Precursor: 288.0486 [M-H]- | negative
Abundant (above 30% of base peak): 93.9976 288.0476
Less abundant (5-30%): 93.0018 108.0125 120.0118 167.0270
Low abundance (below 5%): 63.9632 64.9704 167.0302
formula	C10H15N3O3S2
groups	amide; sulfonamide; thiazole
smiles	CNS(=O)(=O)CCNC(=O)c1csc(C2CC2)n1
instrument	Bruker timsTOF Pro 2
collision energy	20 eV
ccs	167.3
